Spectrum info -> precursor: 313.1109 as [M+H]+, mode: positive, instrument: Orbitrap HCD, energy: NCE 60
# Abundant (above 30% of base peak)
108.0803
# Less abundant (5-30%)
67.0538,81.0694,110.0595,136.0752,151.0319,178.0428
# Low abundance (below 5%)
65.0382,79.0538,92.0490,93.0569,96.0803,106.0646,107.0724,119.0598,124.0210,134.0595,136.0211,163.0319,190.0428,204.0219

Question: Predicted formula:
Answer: C16H16N4OS
Question: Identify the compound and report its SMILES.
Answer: Cc1ccc(C)n1CC(=O)Nc1nc(-c2ccccn2)cs1
